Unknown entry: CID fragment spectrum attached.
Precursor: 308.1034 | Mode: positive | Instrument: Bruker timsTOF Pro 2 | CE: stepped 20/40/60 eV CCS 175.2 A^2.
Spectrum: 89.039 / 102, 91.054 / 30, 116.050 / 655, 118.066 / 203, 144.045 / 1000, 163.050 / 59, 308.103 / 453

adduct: [M+H]+
neutral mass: 307.0957
precursor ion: C17H14N3O3+
fragments: 144.045 C9H6NO+; 118.066 C8H8N+; 116.050 C8H6N+
formula: C17H13N3O3
rdbe: 13
groups: amide; benzene ring; indole
name: N-(3-methyl-2-oxo-2,3-dihydro-1,3-benzoxazol-6-yl)-1H-indole-6-carboxamide
smiles: Cn1c(=O)oc2cc(NC(=O)c3ccc4cc[nH]c4c3)ccc21
